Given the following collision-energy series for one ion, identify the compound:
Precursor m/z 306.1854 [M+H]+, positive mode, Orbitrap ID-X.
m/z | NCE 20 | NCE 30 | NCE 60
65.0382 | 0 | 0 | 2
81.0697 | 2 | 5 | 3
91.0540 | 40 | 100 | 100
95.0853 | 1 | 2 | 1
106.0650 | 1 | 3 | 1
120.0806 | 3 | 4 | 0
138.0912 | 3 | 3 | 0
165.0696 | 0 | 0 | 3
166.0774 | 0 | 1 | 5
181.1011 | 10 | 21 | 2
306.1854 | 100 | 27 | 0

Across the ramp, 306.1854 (C21H24NO+) is the base peak at the low end and 91.0540 (C7H7+) at the high end.
Peak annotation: 181.1011 C14H13+; 91.0540 C7H7+
Give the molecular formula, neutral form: C21H23NO
SMILES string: O=C(C1CC=CCC1)N(Cc1ccccc1)Cc1ccccc1
What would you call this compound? N,N-dibenzyl-3-cyclohexene-1-carboxamide
